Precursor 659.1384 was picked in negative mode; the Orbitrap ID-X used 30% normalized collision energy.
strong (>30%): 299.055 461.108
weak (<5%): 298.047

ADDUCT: [M+Cl]-
FORMULA: C28H32O16
FRAGMENTS: 461.108 C22H21O11-, 299.055 C16H11O6-, 298.047 C16H10O6-
CLASS: Flavonoid glycosides
NP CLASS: Shikimates and Phenylpropanoids; Flavonoids
GROUPS: phenol; alcohol; methoxy; glycoside; benzene ring
SMILES: COc1cc(O)c2c(=O)c(OC3OC(CO)C(O)C(O)C3O)c(-c3ccc(OC4OC(CO)C(O)C(O)C4O)cc3)oc2c1
NAME: Complanatuside
MAIN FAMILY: Fabaceae
